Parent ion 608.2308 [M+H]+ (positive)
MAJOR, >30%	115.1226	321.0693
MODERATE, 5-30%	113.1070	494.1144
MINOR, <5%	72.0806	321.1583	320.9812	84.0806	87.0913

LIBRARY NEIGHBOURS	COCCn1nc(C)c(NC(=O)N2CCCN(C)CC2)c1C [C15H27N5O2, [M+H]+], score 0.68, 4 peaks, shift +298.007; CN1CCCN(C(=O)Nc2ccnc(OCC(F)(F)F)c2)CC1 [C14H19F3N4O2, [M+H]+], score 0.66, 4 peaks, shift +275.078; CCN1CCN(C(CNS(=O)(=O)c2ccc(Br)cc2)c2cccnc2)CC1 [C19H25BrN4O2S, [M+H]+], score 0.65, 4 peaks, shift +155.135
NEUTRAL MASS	607.2229
CANDIDATE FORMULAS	C32H32F3N5O2S (+1.1 ppm), C22H34FN7O12 (-2.3 ppm), C32H41ClF2NO2PS (-2.8 ppm), C19H43ClN9O5PS2 (-3.2 ppm); 318 CHNOPSFCl formulas within 5 ppm
FORMULA	C32H32F3N5O2S
FRAGMENTS	321.0693 C18H13N2O2S+, 115.1226 C6H15N2+, 113.1070 C6H13N2+
RDBE	18
CLASS	Benzenoids > Benzene and substituted derivatives > Anilides
NAME	ALW-II-41-27
SMILES	s1cccc1-c1cncc(C(=O)Nc2cc(C(=O)Nc3ccc(CN4CCN(CC)CC4)c(C(F)(F)F)c3)ccc2C)c1
INSTRUMENT	Orbitrap ID-X
COLLISION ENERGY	NCE 30
